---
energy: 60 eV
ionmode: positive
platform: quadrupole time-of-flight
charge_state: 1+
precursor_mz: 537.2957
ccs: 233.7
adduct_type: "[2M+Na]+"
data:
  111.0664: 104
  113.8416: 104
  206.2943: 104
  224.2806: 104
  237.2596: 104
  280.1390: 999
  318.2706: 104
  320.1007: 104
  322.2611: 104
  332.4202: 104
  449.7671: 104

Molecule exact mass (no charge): 257.1528. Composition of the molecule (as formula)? C15H19N3O.
